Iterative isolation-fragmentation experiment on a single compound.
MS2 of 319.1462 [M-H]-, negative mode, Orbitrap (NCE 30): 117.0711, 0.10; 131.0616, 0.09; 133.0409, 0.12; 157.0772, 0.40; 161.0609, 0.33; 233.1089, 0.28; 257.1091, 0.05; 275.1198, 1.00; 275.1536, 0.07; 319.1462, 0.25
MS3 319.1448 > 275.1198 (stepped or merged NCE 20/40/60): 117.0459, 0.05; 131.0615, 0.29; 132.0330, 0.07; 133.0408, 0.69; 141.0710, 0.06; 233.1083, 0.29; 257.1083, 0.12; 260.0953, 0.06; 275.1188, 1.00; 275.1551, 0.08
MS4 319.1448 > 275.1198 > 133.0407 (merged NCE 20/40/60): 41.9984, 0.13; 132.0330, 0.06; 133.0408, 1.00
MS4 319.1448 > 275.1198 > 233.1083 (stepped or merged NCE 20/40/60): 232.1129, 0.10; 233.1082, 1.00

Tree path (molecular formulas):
C20H19N2O2- -(C2H4O)-> C18H15N2O- -(C11H10)-> C7H5N2O-
C20H19N2O2- -(C2H4O)-> C18H15N2O- -(C2H2O)-> C16H13N2-
Suggest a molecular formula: C20H20N2O2
State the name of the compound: 3-methyl-11-(4-methylphenyl)-4,5,10,11-tetrahydropyrano[4,3-b][1,5]benzodiazepin-1(3H)-one
Give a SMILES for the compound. Cc1ccc(C2Nc3ccccc3NC3=C2C(=O)OC(C)C3)cc1
